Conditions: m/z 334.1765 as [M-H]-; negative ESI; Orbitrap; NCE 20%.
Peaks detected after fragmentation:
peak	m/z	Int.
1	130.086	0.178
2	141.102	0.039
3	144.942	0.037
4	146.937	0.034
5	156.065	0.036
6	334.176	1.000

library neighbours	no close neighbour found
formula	C17H25N3O4
smiles	CC(C)CC(NC(=O)Cn1nc2c(cc1=O)CCCCC2)C(=O)O
